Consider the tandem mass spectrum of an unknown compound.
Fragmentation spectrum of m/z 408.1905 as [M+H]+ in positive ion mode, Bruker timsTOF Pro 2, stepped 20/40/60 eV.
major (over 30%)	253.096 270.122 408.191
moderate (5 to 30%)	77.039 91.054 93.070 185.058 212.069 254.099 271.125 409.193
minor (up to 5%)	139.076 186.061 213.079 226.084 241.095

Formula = C21H24F3N3O2
Smiles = Cc1cc(C)n(-c2ccc(CNC(=O)C3CC34CCOCC4)c(C(F)(F)F)c2)n1
